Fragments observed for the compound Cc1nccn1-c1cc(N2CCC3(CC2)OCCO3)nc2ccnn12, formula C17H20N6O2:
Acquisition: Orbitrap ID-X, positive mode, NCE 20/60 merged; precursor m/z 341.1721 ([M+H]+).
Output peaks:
42.0338	2	C2H4N+
78.0336	4	C5H4N+
79.0414	3	C5H5N+
83.0601	13	C4H7N2+
99.0439	8	C5H7O2+
106.0286	8
186.0772	7	C9H8N5+
200.0928	3	C10H10N5+
219.0198	3
227.1037	30	C11H11N6+
256.1189	2
297.1456	7	C15H17N6O+
300.1453	3
341.1715	100	C17H21N6O2+
